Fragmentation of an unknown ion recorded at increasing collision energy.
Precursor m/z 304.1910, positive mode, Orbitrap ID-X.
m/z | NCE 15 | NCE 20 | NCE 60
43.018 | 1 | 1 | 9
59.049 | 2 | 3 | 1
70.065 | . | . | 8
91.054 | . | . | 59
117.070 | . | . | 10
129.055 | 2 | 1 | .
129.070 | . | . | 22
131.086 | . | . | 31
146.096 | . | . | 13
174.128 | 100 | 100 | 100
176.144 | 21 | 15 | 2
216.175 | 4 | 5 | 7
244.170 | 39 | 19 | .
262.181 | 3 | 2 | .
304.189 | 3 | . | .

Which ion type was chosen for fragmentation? [M+H]+
Which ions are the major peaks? 244.170 C16H22NO+, 176.144 C12H18N+, 174.128 C12H16N+, 146.096 C10H12N+, 131.086 C10H11+, 129.070 C10H9+, 117.070 C9H9+, 91.054 C7H7+
Write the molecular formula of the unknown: C18H25NO3
Give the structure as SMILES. CC(=O)OC(C)(C)C(=O)N1CCCCC(c2ccccc2)C1
